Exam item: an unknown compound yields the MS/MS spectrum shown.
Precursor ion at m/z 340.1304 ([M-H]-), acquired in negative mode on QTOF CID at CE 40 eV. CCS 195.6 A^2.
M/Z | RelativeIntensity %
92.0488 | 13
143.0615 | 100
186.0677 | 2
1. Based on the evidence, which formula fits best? C18H19N3O4
2. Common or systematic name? (3aS,7aS)-2-(1-phenyl-1H-pyrazole-3-carbonyl)-octahydropyrano[3,4-c]pyrrole-7a-carboxylic acid
3. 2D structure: O=C(c1ccn(-c2ccccc2)n1)N1CC2COCCC2(C(=O)O)C1
